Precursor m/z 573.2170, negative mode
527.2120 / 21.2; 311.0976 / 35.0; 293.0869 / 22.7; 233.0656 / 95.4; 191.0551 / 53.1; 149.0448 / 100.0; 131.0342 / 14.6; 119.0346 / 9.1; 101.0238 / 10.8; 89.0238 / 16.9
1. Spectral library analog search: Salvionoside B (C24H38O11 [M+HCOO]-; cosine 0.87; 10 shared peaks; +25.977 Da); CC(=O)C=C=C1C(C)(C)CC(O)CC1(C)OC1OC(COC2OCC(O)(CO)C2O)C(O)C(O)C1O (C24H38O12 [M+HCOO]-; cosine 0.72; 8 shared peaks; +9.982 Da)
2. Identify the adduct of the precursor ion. [M+HCOO]-
3. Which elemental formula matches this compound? C25H36O12
4. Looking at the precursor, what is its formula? C26H37O14-
5. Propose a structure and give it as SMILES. OCC=CC#CC#CC=CCCC(CCO)OC1OC(CO)C(O)C(O)C1OC1OCC(O)C(O)C1O
6. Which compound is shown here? Coreoside b
7. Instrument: Orbitrap ID-X
8. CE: 15% (normalized)
